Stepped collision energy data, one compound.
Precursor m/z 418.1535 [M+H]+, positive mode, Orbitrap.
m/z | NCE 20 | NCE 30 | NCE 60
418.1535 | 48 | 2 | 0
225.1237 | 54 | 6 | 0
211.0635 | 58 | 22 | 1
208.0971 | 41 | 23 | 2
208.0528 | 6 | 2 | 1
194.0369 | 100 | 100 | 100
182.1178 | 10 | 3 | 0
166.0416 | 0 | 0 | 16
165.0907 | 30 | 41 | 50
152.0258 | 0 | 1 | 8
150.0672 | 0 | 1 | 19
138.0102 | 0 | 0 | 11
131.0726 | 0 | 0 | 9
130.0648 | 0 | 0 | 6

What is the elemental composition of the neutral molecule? C21H24ClN3O4
In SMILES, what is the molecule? COc1ccc(CCNC(=O)NC2CC(=O)N(c3ccc(Cl)cc3)C2)cc1OC
